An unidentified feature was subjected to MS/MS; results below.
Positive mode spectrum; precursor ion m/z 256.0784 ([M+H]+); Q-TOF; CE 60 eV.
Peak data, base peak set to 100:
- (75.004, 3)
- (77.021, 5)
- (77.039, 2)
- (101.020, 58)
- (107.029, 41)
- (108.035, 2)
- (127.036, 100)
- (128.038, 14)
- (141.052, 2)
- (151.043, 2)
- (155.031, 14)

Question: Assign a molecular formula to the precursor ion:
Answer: C12H12F2NO3+
Question: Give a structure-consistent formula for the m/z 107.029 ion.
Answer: C7H4F+
Question: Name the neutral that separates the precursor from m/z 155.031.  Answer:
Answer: C4H7NO2
Question: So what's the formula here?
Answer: C12H11F2NO3
Question: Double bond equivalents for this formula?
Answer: 7
Question: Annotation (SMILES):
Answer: c1(C(=O)NC2(C(=O)O)CC2)cc(F)c(C)cc1F
Question: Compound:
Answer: 1-(2,5-difluoro-4-methylbenzamido)cyclopropane-1-carboxylic acid
